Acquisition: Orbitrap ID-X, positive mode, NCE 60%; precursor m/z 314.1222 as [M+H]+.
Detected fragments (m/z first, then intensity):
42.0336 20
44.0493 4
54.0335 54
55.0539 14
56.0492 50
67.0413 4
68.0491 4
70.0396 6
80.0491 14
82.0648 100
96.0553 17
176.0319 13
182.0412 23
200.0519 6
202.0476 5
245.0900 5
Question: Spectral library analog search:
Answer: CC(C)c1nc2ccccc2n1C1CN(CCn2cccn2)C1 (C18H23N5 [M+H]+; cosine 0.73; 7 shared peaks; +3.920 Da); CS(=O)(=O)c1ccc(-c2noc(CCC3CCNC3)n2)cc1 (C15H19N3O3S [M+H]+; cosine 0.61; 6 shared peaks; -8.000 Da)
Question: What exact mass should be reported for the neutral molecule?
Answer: 313.1150
Question: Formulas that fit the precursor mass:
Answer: C13H14F3N5O (-0.4 ppm), C12H25Cl2N3S (+1.0 ppm), C10H21ClFN5OS (+3.2 ppm), C12H18F3NO5 (+3.9 ppm); 19 CHNOPSFCl formulas within 5 ppm
Question: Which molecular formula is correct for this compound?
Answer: C13H14F3N5O
Question: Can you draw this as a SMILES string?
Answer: FC(F)(F)c1cc(OC2CN(CCn3nccn3)C2)ccn1
